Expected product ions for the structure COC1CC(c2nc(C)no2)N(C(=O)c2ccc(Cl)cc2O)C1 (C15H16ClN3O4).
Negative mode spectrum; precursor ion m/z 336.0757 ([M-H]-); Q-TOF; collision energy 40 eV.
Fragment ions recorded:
105.0455	7
109.0401	21
110.0243	9
123.0555	12
125.9875	12
126.9952	100
144.0446	6
151.9902	52
170.0024	8
176.0266	22
179.0018	33
193.0049	18
201.0225	12
217.0177	15
220.0172	37
245.0129	39
CCS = 179.1
